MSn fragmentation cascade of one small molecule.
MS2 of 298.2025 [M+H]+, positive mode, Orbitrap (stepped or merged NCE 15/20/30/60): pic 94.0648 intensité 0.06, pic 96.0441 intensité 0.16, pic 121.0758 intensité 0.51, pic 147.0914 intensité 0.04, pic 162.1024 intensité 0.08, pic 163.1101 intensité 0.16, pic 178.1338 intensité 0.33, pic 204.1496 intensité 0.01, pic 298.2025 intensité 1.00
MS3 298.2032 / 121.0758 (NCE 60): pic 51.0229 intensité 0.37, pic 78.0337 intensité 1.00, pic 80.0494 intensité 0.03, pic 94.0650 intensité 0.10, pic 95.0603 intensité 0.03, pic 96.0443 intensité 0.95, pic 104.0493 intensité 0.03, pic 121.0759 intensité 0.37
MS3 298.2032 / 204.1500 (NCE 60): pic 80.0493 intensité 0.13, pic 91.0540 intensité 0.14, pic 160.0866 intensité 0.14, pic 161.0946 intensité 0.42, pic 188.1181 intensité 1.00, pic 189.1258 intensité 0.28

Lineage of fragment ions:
C17H24N5+, minus C10H15N3 gives C7H9N2+
C17H24N5+, minus C5H6N2 gives C12H18N3+
Write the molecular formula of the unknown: C17H23N5
SMILES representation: CCc1cc(CC)nc(N2CCN(c3ccccn3)CC2)n1
